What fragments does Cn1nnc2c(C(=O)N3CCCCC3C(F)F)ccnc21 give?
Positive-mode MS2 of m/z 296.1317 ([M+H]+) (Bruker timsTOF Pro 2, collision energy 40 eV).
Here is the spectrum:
78.034  57, 105.045  7, 133.051  7, 161.047  100
